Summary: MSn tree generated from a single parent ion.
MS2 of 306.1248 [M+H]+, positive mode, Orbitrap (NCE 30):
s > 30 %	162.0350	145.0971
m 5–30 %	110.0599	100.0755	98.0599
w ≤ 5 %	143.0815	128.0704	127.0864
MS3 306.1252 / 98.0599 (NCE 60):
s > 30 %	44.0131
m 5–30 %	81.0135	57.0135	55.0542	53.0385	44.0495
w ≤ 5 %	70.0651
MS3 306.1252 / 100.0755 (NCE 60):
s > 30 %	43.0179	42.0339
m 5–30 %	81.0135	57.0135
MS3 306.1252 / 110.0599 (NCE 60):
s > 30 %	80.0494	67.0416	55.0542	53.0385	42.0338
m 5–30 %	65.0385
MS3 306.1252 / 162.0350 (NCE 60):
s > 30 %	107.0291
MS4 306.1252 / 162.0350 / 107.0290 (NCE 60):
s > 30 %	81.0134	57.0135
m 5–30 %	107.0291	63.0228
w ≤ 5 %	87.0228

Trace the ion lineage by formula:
C15H17FN3O3+, minus C10H9FN2O2 gives C5H8NO+
C15H17FN3O3+, minus C10H7FN2O2 gives C5H10NO+
C15H17FN3O3+, minus C9H9FN2O2 gives C6H8NO+
C15H17FN3O3+, minus C6H12N2O2 gives C9H5FNO+, minus C2HNO gives C7H4F+
{"formula": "C15H16FN3O3", "smiles": "NC(=O)C1(O)CCN(C(=O)c2cc3c(F)cccc3[nH]2)CC1"}
